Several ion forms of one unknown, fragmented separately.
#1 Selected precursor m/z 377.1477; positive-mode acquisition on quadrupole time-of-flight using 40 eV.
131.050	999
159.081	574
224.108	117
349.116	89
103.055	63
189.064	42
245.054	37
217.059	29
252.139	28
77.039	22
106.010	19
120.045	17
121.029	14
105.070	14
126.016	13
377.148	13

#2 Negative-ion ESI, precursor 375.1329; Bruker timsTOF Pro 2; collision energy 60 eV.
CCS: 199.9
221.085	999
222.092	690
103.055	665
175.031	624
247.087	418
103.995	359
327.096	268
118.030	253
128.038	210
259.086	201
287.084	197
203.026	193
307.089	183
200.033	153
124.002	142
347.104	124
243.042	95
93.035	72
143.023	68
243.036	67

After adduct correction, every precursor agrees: 376.1404 from 377.1477 as [M+H]+; 376.1402 from 375.1329 as [M-H]-.
1. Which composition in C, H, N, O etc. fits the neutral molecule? C20H19F3N2O2
2. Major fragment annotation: from the [M-H]- precursor, 247.087 C16H11N2O-; 222.092 C15H12NO-; 221.085 C15H11NO-; 175.031 C9H4FN2O-; 103.055 C8H7-
3. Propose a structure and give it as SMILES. O=C(NCC(F)(F)F)c1ccc(NC(=O)c2ccc(C3CCC3)cc2)cc1
